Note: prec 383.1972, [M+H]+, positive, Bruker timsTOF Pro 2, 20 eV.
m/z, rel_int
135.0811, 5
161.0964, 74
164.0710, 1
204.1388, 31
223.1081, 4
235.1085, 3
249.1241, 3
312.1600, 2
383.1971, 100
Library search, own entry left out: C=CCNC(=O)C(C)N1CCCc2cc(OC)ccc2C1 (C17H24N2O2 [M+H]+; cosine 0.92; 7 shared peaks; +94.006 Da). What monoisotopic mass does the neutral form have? 382.1893. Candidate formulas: C22H26N2O4 (+1.7 ppm), C21H31ClO4 (-3.0 ppm), C20H23FN6O (-4.7 ppm), C15H31FN4O2S2 (+7.0 ppm); 73 CHNOPSFCl formulas within 10 ppm. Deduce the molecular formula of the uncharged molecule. C22H26N2O4. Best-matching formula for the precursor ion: C22H27N2O4+. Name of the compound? 4-{[2-(7-methoxy-2,3,4,5-tetrahydro-1H-2-benzazepin-2-yl)propanamido]methyl}benzoic acid. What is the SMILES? c1cc(OC)cc2c1CN(C(C)C(=O)NCc1ccc(C(=O)O)cc1)CCC2.
